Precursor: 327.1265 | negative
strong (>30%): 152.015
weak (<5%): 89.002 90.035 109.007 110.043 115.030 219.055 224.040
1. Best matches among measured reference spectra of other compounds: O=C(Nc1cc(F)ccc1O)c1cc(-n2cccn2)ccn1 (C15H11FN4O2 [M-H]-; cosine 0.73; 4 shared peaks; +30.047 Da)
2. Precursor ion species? [M-H]-
3. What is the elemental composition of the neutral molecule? C17H17FN4O2
4. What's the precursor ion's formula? C17H16FN4O2-
5. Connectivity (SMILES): CCCOc1cc(F)ccc1NC(=O)c1ccc2c(c1)nnn2C
6. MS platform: Bruker timsTOF Pro 2
7. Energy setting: 60 eV
8. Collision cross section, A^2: 180.0
